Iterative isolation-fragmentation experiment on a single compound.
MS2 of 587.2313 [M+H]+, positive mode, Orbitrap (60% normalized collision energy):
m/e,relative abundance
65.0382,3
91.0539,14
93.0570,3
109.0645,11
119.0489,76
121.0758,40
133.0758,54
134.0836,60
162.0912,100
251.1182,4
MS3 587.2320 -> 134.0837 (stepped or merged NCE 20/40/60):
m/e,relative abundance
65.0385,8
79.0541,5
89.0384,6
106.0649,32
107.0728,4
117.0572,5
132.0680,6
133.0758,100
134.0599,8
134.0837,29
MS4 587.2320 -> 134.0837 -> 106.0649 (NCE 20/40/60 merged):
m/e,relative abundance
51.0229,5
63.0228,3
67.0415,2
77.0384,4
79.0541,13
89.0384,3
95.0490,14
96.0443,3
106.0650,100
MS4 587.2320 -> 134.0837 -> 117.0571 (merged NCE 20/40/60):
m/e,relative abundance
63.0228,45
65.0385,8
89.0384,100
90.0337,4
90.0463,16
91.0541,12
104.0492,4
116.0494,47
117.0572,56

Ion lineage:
C32H35N4O5S+ -(C24H25N2O5S)-> C8H10N2+ -(CH2N)-> C7H8N+
C32H35N4O5S+ -(C24H25N2O5S)-> C8H10N2+ -(H3N)-> C8H7N+
FORMULA	C32H34N4O5S
SMILES	COc1ccc(-c2cccc(C(=O)N(C)C)c2)cc1S(=O)(=O)Nc1cccc(NCCNC(=O)c2cccc(C)c2)c1
NAME	Orexin 2 Receptor Agonist
